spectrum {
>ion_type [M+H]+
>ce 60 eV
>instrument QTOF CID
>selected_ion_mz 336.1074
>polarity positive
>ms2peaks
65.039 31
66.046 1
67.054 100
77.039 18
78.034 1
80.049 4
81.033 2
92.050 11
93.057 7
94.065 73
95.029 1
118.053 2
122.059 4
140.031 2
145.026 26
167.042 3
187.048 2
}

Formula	C15H12F3N5O
Smiles	FC(F)(F)c1cccc(-c2noc(C3CCCc4[nH]nnc43)n2)c1
